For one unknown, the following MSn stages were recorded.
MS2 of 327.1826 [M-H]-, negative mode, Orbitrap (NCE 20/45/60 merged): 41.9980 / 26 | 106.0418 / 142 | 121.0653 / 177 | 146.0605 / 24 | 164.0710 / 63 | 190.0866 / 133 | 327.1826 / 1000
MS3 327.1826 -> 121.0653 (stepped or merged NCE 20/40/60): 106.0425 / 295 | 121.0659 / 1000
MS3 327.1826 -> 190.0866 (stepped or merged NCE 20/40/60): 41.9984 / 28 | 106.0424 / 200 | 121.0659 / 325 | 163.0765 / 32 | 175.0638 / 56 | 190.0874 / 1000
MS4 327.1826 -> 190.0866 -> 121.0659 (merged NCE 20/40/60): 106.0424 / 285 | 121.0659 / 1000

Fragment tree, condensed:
C18H23N4O2- -(C10H14N4O)-> C8H9O-
C18H23N4O2- -(C7H11N3)-> C11H12NO2- -(C3H3NO)-> C8H9O-
1. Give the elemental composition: C18H24N4O2
2. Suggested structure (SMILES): CCc1ccc(O)c(C(=O)NC2CCN(c3nccn3C)CC2)c1
